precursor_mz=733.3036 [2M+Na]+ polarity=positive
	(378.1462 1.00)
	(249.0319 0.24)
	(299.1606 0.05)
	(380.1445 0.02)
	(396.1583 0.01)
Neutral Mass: 355.1566
Formula: C16H25N3O4S
Rdbe: 6
Instrument: Bruker timsTOF Pro 2
Collision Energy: 60 eV
Ccs: 258.9
